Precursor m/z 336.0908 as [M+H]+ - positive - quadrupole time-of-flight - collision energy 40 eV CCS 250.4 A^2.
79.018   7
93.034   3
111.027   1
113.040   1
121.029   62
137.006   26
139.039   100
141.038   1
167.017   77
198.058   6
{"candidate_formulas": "C17H19ClNO2P (-2.0 ppm), C16H17NO5S (+2.3 ppm), C11H18ClF4N3S (-3.2 ppm), C16H18ClN3OS (-7.1 ppm), C20H9N5O (+8.4 ppm); 78 CHNOPSFCl formulas within 10 ppm", "formula": "C16H17NO5S", "groups": "carboxylic acid; amide; furan; thiophene", "smiles": "Cc1oc(CN(C)C(=O)c2cc3c(s2)CCOC3)cc1C(=O)O"}
